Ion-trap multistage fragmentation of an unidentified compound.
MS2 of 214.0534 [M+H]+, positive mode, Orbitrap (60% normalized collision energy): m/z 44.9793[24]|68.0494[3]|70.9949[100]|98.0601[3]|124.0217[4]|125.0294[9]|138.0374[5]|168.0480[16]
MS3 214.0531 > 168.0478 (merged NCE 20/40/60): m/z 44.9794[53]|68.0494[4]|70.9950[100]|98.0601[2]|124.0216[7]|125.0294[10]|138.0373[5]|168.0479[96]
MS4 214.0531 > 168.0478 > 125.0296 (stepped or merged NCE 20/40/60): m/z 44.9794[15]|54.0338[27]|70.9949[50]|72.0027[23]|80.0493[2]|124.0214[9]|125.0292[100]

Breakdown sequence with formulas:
C9H12NO3S+ -(CH2O2)-> C8H10NOS+ -(C2H3O)-> C6H7NS+
Based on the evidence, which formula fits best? C9H11NO3S
Which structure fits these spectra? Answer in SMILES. C1COCC1c1nc(CC(=O)O)cs1
